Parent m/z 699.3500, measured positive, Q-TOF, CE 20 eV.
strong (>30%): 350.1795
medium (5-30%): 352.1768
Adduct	[2M+H]+
Formula	C19H27NO3S
Fragments	350.1795 C19H28NO3S+
